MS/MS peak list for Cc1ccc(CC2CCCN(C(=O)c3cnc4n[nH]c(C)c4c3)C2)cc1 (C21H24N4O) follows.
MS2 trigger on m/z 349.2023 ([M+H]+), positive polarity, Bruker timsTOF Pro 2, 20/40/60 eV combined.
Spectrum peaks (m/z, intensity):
peak_list:
  - [105.071, 10]
  - [132.057, 16]
  - [134.072, 5]
  - [160.052, 16]
  - [162.067, 55]
  - [188.144, 14]
  - [349.204, 100]
Ion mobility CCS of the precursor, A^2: 182.8
